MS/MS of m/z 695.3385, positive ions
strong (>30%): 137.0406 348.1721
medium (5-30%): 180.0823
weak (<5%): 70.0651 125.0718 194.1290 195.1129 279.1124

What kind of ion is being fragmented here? [2M+H]+
Empirical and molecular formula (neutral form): C18H22FN3O3
Assigned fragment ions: 348.1721 C18H23FN3O3+, 195.1129 C10H15N2O2+, 180.0823 C10H11FNO+
Can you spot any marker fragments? 70.0651 = pyrrolinium (proline/pyrrolidine immonium)
In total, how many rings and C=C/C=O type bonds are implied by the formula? 9
Give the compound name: N-{2-[(1-cyclopropyl-5-oxopyrrolidin-3-yl)formamido]ethyl}-3-fluoro-4-methylbenzamide
SMILES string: Cc1ccc(C(=O)NCCNC(=O)C2CC(=O)N(C3CC3)C2)cc1F
Which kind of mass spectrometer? Bruker timsTOF Pro 2
Energy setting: stepped 20/40/60 eV
Collision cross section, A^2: 243.2
